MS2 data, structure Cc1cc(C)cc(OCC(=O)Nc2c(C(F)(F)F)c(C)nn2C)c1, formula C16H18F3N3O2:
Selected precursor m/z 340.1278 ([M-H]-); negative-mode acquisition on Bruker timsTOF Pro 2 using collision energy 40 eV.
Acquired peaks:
121.0651 999
150.0469 33
164.0265 29
170.0537 21
176.0442 32
178.0604 22
179.0498 68
218.0556 88
242.1098 37
282.1228 52
340.1290 25
CCS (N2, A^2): 178.9
